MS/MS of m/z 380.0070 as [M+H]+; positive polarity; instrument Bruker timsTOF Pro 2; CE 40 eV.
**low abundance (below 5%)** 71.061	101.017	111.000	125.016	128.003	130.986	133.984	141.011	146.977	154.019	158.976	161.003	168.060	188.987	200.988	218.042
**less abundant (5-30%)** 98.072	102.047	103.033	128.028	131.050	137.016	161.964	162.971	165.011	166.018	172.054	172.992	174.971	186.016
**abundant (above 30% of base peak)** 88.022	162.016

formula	C13H15Cl2N3O2S2
smiles	C(Oc1cc(Cl)ccc1Cl)C(O)CSc1nnc(NCC)s1
